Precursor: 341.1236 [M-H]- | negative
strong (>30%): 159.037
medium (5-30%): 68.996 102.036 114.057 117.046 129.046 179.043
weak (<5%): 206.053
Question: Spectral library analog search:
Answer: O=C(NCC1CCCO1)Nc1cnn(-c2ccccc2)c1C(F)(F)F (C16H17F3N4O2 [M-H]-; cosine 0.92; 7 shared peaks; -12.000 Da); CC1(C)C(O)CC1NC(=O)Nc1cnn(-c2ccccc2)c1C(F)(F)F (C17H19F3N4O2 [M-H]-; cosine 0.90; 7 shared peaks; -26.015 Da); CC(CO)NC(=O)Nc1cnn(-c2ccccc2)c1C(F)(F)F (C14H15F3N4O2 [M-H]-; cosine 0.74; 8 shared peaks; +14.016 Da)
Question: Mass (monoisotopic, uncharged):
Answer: 342.1304
Question: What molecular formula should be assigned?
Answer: C15H17F3N4O2
Question: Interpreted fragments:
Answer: 114.057 C5H8NO2-, 68.996 CF3-
Question: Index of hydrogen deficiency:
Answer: 8
Question: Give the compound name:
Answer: 3-(1-hydroxy-2-methylpropan-2-yl)-1-[1-phenyl-5-(trifluoromethyl)-1H-pyrazol-4-yl]urea
Question: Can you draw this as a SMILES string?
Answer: CC(C)(CO)NC(=O)Nc1cnn(-c2ccccc2)c1C(F)(F)F
Question: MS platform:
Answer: Bruker timsTOF Pro 2
Question: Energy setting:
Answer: 40 eV
Question: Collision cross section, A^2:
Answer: 179.8
